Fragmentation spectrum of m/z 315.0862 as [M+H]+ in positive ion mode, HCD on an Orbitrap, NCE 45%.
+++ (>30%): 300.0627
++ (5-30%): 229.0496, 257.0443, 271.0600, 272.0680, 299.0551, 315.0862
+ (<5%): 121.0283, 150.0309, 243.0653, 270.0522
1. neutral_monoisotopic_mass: 314.0790
2. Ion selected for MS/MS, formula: C17H15O6+
3. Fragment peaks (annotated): 300.0627 C16H12O6+, 299.0551 C16H11O6+, 272.0680 C15H12O5+, 271.0600 C15H11O5+, 257.0443 C14H9O5+
4. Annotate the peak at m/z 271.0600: C15H11O5+
5. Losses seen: CH3 (a methyl radical) to 300.0627
6. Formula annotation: C17H14O6
7. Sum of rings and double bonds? 11
8. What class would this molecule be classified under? Phenylpropanoids and polyketides > Flavonoids
9. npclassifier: Shikimates and Phenylpropanoids / Flavonoids
10. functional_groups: phenol; methoxy; benzene ring
11. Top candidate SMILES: O(C)c1c(-c2ccc(O)cc2)oc2cc(OC)cc(O)c2c1=O
12. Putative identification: Kumatakenin
13. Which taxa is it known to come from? Glycyrrhiza glabra, Chiliadenus iphionoides, Glycyrrhiza aspera, among others
